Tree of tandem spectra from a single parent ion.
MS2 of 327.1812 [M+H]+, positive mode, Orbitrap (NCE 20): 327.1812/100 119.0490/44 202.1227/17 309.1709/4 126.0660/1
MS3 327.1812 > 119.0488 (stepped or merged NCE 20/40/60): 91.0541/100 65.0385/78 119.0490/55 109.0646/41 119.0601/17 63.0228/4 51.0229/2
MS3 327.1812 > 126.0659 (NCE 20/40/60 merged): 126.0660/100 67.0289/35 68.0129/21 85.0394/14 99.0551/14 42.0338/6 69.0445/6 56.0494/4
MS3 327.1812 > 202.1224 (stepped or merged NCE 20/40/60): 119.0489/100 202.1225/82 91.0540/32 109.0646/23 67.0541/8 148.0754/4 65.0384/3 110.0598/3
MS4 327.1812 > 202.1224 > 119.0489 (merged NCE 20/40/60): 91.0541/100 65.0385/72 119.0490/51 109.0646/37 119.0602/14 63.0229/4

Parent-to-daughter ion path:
C18H23N4O2+ -(C10H16N4O)-> C8H7O+
C18H23N4O2+ -(C13H15NO)-> C5H8N3O+
C18H23N4O2+ -(C5H7N3O)-> C13H16NO+ -(C5H9N)-> C8H7O+
Candidate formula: C18H22N4O2. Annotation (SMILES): COc1cc(NC2CCN(C(=O)c3cccc(C)c3)CC2)ncn1.
